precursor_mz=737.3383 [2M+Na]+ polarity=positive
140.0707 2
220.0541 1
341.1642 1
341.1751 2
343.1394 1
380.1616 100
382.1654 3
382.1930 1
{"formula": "C21H24FNO3", "groups": "amide, phenol, methoxy, benzene ring, aryl fluoride", "smiles": "COc1cc(CN(C(=O)C(C)Cc2ccccc2F)C2CC2)ccc1O", "instrument": "Bruker timsTOF Pro 2", "collision_energy": "60 eV", "ccs": "256.6"}
